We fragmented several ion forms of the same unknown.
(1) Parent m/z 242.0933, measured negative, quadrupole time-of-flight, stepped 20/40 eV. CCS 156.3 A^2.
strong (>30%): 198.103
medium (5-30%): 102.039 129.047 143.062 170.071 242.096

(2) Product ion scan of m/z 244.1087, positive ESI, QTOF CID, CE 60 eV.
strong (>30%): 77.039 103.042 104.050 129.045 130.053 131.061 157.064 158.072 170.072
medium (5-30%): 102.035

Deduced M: 243.1006 from 242.0933 as [M-H]-; 243.1014 from 244.1087 as [M+H]+.
Formula: C13H13N3O2. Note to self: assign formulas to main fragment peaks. from the [M+H]+ precursor, 170.072 C10H8N3+, 158.072 C9H8N3+, 131.061 C8H7N2+, 130.053 C8H6N2+, 129.045 C8H5N2+. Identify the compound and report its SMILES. c1(N2CCCC2C(=O)O)ncnc2ccccc12.
